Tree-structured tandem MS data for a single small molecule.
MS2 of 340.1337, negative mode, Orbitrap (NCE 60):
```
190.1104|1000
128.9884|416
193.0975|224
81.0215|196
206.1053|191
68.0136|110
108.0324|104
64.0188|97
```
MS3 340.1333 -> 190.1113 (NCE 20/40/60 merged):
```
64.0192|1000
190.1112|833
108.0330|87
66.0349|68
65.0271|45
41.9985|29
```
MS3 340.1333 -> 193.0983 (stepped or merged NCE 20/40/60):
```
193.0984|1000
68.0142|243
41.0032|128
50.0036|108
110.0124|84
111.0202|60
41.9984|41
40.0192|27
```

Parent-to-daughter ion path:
C15H22N3O4S- -(C4H8NO3S)-> C11H14N2O-
1. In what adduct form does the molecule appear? [M-H]-
2. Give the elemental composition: C15H23N3O4S
3. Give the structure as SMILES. O=C(NC1CCCCC1)c1cc(S(=O)(=O)N2CCOCC2)c[nH]1
